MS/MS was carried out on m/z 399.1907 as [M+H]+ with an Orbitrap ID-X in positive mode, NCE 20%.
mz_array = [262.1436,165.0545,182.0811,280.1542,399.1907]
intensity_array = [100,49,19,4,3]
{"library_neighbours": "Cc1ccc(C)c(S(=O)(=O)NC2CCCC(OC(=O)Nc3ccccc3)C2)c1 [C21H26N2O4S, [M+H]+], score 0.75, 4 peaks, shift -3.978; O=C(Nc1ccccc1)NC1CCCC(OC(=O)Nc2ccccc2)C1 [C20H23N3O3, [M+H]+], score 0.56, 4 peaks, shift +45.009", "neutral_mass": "398.1842", "formula": "C22H26N2O5", "precursor_ion": "C22H27N2O5+", "smiles": "COc1cccc(C(=O)NC2CCCC(OC(=O)Nc3ccccc3)C2)c1OC"}
